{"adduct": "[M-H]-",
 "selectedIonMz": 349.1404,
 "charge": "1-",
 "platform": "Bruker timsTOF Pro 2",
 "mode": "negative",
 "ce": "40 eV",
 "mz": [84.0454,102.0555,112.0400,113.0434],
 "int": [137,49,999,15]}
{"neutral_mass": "350.1478", "precursor_ion": "C17H21N2O6-", "fragments": "112.0400 C5H6NO2-; 102.0555 C4H8NO2-; 84.0454 C4H6NO-", "formula": "C17H22N2O6", "rdbe": "8", "groups": "carboxylic acid; amide; lactam; methoxy; benzene ring", "smiles": "COc1cc(OC)cc(N2CC(C(=O)N(C)CCC(=O)O)CC2=O)c1"}
